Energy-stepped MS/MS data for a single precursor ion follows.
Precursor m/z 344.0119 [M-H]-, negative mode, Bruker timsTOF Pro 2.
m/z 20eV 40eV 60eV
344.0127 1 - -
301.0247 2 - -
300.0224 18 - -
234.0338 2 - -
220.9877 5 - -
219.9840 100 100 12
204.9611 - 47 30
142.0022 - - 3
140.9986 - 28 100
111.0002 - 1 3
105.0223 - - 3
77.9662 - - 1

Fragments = 300.0224 C11H11ClN3O3S-; 219.9840 C7H7ClNO3S-
Formula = C12H12ClN3O5S
Smiles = Clc1cc(S(=O)(=O)Nc2cc(C(=O)O)n(C)n2)ccc1OC
